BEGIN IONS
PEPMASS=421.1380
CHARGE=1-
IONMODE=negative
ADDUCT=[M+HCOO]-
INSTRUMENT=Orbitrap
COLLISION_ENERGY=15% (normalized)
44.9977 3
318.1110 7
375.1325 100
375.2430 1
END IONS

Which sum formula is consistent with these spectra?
C20H19F3N2O2
Give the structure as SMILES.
CNC(=O)C(NC(=O)C1CC1c1ccc(C(F)(F)F)cc1)c1ccccc1
